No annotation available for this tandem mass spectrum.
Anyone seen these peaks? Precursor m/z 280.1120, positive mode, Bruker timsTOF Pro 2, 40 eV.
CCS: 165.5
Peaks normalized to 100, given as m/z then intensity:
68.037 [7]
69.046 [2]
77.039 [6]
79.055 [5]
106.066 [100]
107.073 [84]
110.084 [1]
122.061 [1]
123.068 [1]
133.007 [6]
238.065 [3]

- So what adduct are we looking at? [M+H]+
- Identify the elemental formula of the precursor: C13H18N3O2S+
- Any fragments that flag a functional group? 77.039 = phenyl
- Proposed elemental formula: C13H17N3O2S
- Unsaturation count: 7
- Moieties: aniline nitrogen; sulfonamide; benzene ring; pyrazole
- 2D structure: Cc1ccccc1NS(=O)(=O)c1cnn(C(C)C)c1
